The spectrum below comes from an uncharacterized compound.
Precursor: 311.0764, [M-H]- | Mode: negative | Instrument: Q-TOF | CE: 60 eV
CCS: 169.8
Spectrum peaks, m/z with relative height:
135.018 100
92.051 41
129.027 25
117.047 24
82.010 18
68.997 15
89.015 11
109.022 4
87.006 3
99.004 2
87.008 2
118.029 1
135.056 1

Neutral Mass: 312.0834
Precursor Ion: C13H10F3N4O2-
Fragments: 135.018 C4H2F3N2-; 129.027 C5H3F2N2-; 92.051 C6H6N-; 89.015 C5HN2-; 68.997 CF3-
Formula: C13H11F3N4O2
Rdbe: 9
Groups: amide; benzene ring; pyrazole; trifluoromethyl
Smiles: C(N)(=O)c1ccc(NC(=O)Cn2ccc(C(F)(F)F)n2)cc1
